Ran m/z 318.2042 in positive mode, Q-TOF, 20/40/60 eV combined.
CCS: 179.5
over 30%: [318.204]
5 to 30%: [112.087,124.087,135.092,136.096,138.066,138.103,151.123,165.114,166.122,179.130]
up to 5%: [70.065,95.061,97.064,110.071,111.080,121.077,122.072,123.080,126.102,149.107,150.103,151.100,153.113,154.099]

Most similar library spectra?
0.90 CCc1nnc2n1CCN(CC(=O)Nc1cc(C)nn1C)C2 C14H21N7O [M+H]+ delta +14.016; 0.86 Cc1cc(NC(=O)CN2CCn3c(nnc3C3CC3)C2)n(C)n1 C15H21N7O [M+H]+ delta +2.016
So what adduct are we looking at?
[M+H]+
Possible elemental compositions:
C15H23N7O (+1.6 ppm), C14H27F4NO2 (-2.7 ppm), C13H28N5O2P (-3.6 ppm), C14H28ClN5O (-4.1 ppm); 15 CHNOPSFCl formulas within 10 ppm
Which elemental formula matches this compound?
C15H23N7O
What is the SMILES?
Cc1cc(NC(=O)CN2CCn3c(nnc3C(C)C)C2)n(C)n1
